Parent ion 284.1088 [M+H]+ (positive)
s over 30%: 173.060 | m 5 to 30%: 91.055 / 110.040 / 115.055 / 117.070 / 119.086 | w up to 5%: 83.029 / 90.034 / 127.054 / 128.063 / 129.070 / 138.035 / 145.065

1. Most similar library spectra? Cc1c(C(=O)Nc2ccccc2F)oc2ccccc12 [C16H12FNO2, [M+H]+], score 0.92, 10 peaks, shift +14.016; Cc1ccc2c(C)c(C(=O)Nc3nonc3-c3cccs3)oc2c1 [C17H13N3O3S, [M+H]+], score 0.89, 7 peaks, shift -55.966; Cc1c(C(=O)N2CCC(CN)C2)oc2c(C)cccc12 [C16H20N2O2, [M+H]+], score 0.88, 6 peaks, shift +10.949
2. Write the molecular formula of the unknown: C17H14FNO2
3. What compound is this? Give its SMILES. c1cccc(F)c1NC(=O)c1oc2ccc(C)cc2c1C
4. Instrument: Bruker timsTOF Pro 2
5. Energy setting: 40 eV
6. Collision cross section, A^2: 164.6
